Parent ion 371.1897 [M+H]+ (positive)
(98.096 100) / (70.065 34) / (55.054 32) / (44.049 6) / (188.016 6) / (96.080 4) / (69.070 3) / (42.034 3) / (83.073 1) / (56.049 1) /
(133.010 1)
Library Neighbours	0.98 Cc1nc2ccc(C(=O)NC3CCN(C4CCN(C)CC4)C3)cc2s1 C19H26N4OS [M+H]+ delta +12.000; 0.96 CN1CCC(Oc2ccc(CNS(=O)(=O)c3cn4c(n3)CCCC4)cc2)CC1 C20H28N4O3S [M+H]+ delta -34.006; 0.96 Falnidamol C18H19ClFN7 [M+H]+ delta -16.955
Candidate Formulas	C20H26N4OS (-0.8 ppm), C21H27N2O2P (+3.8 ppm), C17H33ClFO3P (-4.2 ppm), C18H33Cl2FO2 (-4.7 ppm), C11H25F2N8O2P (+4.9 ppm); 30 CHNOPSFCl formulas within 5 ppm
Formula	C20H26N4OS
Fragments	188.016 C10H6NOS+, 98.096 C6H12N+, 70.065 C4H8N+, 55.054 C4H7+, 44.049 C2H6N+
Name	1-(1-METHYLPIPERIDIN-4-YL)-4-[6-(THIOPHEN-2-YL)PYRIDINE-3-CARBONYL]PIPERAZINE
Smiles	C1CN(C2CCN(C)CC2)CCN1C(=O)c1ccc(-c2cccs2)nc1
Instrument	Orbitrap ID-X
Collision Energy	60% (normalized)
